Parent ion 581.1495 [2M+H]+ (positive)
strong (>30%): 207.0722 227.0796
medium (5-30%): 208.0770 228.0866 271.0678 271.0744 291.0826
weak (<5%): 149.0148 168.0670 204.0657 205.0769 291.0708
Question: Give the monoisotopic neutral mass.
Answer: 290.0701
Question: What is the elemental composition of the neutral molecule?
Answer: C12H13F3N2OS
Question: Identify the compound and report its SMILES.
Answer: CC(CNc1cc(C#N)ccc1C(F)(F)F)S(C)=O
Question: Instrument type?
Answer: Bruker timsTOF Pro 2
Question: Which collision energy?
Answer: stepped 20/40/60 eV
Question: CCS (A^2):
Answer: 215.1
